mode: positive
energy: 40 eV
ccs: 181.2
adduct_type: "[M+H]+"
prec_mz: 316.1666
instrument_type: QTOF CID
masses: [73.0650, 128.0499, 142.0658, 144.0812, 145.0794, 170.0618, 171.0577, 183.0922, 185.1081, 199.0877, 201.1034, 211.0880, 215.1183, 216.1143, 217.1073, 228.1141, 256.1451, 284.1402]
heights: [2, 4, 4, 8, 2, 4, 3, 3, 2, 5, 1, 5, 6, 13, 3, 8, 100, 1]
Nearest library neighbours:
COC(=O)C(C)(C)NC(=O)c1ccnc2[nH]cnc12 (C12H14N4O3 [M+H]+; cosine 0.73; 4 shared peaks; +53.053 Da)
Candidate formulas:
C17H21N3O3 (+3.3 ppm), C11H23F2N3O5 (-4.0 ppm), C15H18FN7 (-4.6 ppm), C9H25N5O5S (+5.3 ppm), C12H21F4N3O2 (+7.4 ppm); 33 CHNOPSFCl formulas within 10 ppm
State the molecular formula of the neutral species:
C17H21N3O3
Give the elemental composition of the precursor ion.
C17H22N3O3+
Note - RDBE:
9
Structure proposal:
CCNC(=O)c1cc(NC(=O)C(C)(C)OC)nc2ccccc12
